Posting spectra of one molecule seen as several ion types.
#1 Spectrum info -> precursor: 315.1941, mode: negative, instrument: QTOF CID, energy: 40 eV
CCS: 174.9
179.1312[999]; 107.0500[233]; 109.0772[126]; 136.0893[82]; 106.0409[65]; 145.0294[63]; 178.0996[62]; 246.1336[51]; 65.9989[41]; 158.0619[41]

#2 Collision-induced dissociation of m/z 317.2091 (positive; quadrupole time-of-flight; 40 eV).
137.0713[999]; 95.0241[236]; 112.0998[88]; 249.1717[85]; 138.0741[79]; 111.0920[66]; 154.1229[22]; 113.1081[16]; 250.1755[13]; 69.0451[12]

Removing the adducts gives 316.2014 from 315.1941 as [M-H]-; 316.2018 from 317.2091 as [M+H]+.
Q: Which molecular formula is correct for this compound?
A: C16H24N6O
Q: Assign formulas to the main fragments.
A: from the [M+H]+ precursor, 249.1717 C13H21N4O+, 137.0713 C7H9N2O+, 112.0998 C6H12N2+, 111.0920 C6H11N2+, 95.0241 C4H3N2O+
Q: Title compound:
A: 1-ethyl-2-(1H-imidazol-2-yl)-4-(1-propyl-1H-pyrazole-4-carbonyl)piperazine
Q: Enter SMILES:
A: CCCn1cc(C(=O)N2CCN(CC)C(c3ncc[nH]3)C2)cn1
